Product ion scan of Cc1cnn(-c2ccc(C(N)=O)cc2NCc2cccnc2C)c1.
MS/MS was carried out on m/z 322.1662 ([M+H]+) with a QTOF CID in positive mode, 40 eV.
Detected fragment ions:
• 217.109:32 "C11H13N4O+"
• 216.101:22 "C11H12N4O+"
• 200.083:31 "C11H10N3O+"
• 172.087:31 "C10H10N3+"
• 106.065:999 "C7H8N+"
• 79.054:99
• 78.034:26 "C5H4N+"
• 77.039:70 "C6H5+"
